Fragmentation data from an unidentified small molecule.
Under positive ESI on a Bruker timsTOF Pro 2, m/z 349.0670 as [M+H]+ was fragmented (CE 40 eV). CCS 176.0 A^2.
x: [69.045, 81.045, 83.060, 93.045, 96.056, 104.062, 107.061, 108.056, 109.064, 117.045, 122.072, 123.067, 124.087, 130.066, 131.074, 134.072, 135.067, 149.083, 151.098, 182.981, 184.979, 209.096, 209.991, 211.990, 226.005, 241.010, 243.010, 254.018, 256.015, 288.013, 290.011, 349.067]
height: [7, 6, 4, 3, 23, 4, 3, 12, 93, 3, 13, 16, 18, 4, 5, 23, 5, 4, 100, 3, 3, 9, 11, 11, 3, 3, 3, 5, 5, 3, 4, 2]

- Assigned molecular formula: C15H17BrN4O
- Candidate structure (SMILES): Nc1ccnc(CN2CCOC(c3cccc(Br)c3)C2)n1
- Compound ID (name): 2-{[2-(3-bromophenyl)morpholin-4-yl]methyl}pyrimidin-4-amine
